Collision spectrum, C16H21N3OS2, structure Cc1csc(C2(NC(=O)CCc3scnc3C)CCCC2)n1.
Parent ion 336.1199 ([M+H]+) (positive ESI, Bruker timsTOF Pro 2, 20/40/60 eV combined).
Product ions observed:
strong (>30%): 166.069 [C9H12NS+]
medium (5-30%): 100.022 [C4H6NS+] 112.022 [C5H6NS+] 138.037 [C7H8NS+] 168.066 336.119 [C16H22N3OS2+]
weak (<5%): 73.011 137.030 [C7H7NS+] 151.045 [C8H9NS+] 164.053 [C9H10NS+] 171.059 [C7H11N2OS+]
CCS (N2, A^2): 171.2
